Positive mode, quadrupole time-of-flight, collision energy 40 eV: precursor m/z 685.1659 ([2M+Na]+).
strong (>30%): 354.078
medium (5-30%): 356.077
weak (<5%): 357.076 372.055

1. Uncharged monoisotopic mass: 331.0878
2. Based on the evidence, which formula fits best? C17H17NO4S
3. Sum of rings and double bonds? 10
